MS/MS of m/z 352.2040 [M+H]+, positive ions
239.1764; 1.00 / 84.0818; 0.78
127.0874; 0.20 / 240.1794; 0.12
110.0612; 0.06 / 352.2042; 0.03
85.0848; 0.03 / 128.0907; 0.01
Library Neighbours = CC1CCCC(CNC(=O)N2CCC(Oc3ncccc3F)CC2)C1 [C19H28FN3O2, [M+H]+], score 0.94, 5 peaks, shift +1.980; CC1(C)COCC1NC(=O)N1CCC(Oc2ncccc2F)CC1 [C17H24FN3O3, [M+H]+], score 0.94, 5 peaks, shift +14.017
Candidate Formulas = C18H26FN3O3 (+2.6 ppm), C17H31ClFNO3 (-2.6 ppm), C10H25N9O5 (-3.3 ppm), C16H23F2N7 (-4.5 ppm), C18H26F5N (-5.2 ppm); 33 CHNOPSFCl formulas within 10 ppm
Formula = C18H26FN3O3
Fragments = 127.0874 C6H11N2O+; 84.0818 C5H10N+
Smiles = c1ccc(F)c(OC2CCN(C(=O)NC3CCOC(CC)C3)CC2)n1
Instrument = Bruker timsTOF Pro 2
Collision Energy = 20 eV
Ccs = 184.6
